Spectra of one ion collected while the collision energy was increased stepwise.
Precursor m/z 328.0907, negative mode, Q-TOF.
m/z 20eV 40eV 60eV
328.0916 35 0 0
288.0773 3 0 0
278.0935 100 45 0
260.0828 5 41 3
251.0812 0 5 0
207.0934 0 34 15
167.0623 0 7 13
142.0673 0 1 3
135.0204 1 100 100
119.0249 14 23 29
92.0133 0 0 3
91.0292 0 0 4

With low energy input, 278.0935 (C16H12N3O2-) is the prominent product ion; with high energy input, 135.0204 (C6H3N2O2-) is.
adduct	[M-H]-
fragments	278.0935 C16H12N3O2-, 260.0828 C16H10N3O-, 135.0204 C6H3N2O2-, 119.0249 C6H3N2O-
formula	C17H13F2N3O2
smiles	c1cc2cc(C(=O)Nc3ncccc3OC(F)F)ccc2nc1C
